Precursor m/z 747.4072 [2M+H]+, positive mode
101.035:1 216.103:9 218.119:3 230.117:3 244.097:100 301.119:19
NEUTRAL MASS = 373.2002
FORMULA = C20H27N3O4
FRAGMENTS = 301.119 C16H17N2O4+, 244.097 C14H14NO3+, 230.117 C14H16NO2+, 216.103 C13H14NO2+
GROUPS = amide; benzene ring; indole
NAME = N-tert-butyl-2-({5-ethoxy-2-methyl-2H,3H,8H-furo[3,2-g]indol-7-yl}formamido)acetamide
SMILES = CCOc1cc2c(c3[nH]c(C(=O)NCC(=O)NC(C)(C)C)cc13)OC(C)C2
INSTRUMENT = Bruker timsTOF Pro 2
COLLISION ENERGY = 60 eV
CCS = 275.1
